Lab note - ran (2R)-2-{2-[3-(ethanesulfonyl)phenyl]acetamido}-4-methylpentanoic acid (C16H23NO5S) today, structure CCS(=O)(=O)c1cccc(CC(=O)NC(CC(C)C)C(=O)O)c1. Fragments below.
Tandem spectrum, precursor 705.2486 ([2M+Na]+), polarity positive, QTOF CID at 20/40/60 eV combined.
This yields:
86.0963 5
251.0347 14
296.1321 13
364.1195 100
Collision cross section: 256.6
